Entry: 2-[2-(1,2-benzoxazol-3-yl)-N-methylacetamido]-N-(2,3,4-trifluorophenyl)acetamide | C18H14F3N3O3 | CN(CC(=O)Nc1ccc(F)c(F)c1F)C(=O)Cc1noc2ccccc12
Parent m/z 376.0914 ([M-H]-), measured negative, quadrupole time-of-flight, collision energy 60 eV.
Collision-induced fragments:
197.054 (32), 182.029 (53, C8H4F2N2O-), 177.048 (32), 170.042 (23, C8H6F2NO-), 167.021 (6), 167.018 (9), 162.024 (44), 161.016 (12), 154.012 (100), 146.023 (61, C6H3F3N-), 137.036 (17), 135.013 (54, C7H2FNO-), 126.999 (10), 119.051 (7), 118.030 (76), 117.035 (10, C8H5O-), 107.018 (33), 106.010 (16, C6HFN-), 93.035 (6), 90.035 (5, C6H4N-)
Collision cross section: 182.4
